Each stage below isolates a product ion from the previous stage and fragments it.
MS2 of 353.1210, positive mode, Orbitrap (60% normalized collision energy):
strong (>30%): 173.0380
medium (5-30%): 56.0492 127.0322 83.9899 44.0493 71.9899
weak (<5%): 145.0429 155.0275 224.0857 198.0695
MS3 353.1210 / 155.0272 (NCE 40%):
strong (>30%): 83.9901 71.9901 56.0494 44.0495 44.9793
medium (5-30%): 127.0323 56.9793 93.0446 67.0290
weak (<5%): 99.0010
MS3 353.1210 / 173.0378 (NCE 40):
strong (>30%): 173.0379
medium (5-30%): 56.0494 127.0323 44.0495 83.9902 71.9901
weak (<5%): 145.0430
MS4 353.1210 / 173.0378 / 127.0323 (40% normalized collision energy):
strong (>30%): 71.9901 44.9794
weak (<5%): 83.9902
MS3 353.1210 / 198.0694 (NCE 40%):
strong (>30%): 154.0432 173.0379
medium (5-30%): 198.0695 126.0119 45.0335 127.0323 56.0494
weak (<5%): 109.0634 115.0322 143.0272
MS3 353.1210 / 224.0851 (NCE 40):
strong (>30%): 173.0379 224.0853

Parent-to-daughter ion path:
C14H21N6OS2+, minus C8H14N4S gives C6H7N2OS+
C14H21N6OS2+, minus C6H9N3S gives C8H12N3OS+
C14H21N6OS2+, minus C4H7N3S gives C10H14N3OS+
ADDUCT: [M+H]+
FORMULA: C14H20N6OS2
SMILES: CCNc1nc(C(=O)N2CCN(c3nc(CC)ns3)CC2)cs1
